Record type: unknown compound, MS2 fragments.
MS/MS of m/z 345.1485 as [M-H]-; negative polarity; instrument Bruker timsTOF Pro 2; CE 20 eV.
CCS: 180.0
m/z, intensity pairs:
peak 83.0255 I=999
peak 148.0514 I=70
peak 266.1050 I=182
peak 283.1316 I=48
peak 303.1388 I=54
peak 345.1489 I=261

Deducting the [M-H]- adduct from the precursor gives 345.1485 + 1.0073 = 346.1558 Da.
Taking C16H19FN6O2 from the 65 candidates at 10 ppm (+1.2 ppm error, RDBE 10).
Explained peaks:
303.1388 C14H16FN6O-, loss of C2H2O
283.1316 C14H15N6O-, loss of C2H3FO
148.0514 C7H6N3O-, loss of C9H12FN3O
83.0255 C3H3N2O-, loss of C13H15FN4O
Which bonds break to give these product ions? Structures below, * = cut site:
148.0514 *N(C)C(=O)c1cc(C#N)c[nH]1
83.0255 *c1noc(C)n1
Record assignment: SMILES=Cc1nc(CN2CC(F)CC2CN(C)C(=O)c2cc(C#N)c[nH]2)no1; formula=C16H19FN6O2
